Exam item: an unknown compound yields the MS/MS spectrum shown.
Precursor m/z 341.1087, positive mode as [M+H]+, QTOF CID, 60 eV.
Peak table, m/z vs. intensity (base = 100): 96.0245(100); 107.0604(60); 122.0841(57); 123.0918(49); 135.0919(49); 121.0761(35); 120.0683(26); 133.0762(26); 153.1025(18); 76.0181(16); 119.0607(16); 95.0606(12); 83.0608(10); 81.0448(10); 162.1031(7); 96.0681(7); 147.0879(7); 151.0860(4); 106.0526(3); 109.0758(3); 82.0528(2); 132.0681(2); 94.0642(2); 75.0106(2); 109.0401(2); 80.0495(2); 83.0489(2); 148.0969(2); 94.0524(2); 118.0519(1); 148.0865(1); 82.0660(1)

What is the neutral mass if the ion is [M+H]+? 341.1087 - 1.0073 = 340.1014 Da.
Accurate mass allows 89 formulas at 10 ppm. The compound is C14H17FN4O3S (+2.6 ppm, 8 rings plus double bonds).
Assign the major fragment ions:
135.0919 C8H11N2+, loss of C6H7FN2O3S
123.0918 C7H11N2+, loss of C7H7FN2O3S
122.0841 C7H10N2+, loss of C7H8FN2O3S
121.0761 C7H9N2+, loss of C7H9FN2O3S
120.0683 C7H8N2+, loss of C7H10FN2O3S
107.0604 C6H7N2+, loss of C8H11FN2O3S
96.0245 C5H3FN+, loss of C9H15N3O3S
Fragments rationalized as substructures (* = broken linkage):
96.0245 *c1cncc(F)c1
These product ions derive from O=S(=O)(NCC1CCOC1c1nccn1C)c1cncc(F)c1, molecular formula C14H17FN4O3S.
